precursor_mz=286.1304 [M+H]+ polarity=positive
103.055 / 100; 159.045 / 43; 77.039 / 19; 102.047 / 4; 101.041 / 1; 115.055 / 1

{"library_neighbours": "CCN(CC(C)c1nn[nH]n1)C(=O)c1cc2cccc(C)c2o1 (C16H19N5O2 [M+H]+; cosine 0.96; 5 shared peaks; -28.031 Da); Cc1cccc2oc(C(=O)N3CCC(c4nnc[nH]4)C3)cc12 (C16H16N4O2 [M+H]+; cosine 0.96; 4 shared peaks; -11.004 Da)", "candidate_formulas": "C11H24FNO2S2 (-0.4 ppm), C14H15N5O2 (+1.9 ppm), C9H15F4N5O (+6.5 ppm), C9H21FN3O4P (-7.9 ppm); 21 CHNOPSFCl formulas within 10 ppm", "formula": "C14H15N5O2", "fragments": "159.045 C10H7O2+, 103.055 C8H7+, 102.047 C8H6+, 77.039 C6H5+", "smiles": "Cc1cccc2cc(C(=O)NCCCc3nn[nH]n3)oc12", "instrument": "Bruker timsTOF Pro 2", "collision_energy": "60 eV", "ccs": "171.0"}
